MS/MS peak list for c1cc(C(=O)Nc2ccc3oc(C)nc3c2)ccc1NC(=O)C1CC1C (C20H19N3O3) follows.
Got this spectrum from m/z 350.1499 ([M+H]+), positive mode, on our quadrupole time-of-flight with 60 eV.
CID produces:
mass/charge;relative abundance;annotation
77.0385;0.13;C6H5+
83.0492;0.19;C5H7O+
92.0497;0.40;C6H6N+
94.0654;0.23;C6H8N+
106.0292;0.24;
107.0365;0.10;
120.0448;1.00;C7H6NO+
146.0243;0.11;C8H4NO2+
147.0557;0.41;C8H7N2O+
148.0624;0.22;C8H8N2O+
149.0698;0.08;C8H9N2O+
175.0501;0.11;C9H7N2O2+
Ion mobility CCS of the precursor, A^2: 182.2
